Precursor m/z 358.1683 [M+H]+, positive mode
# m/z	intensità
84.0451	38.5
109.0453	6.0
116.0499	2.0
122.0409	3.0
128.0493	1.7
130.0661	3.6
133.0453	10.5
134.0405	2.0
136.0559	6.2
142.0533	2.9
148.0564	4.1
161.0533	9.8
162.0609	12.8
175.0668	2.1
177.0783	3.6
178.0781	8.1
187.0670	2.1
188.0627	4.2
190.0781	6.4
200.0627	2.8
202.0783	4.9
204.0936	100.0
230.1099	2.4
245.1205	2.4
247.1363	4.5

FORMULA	C18H20FN5O2
FRAGMENTS	204.0936 C11H11FN3+; 162.0609 C9H7FN2+; 84.0451 C4H6NO+
DIAGNOSTIC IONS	109.0453 = fluorobenzyl
SMILES	O=C1CCC(C(=O)N2CCN(c3cc(-c4ccccc4F)n[nH]3)CC2)N1
INSTRUMENT	Bruker timsTOF Pro 2
COLLISION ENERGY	60 eV
CCS	178.1
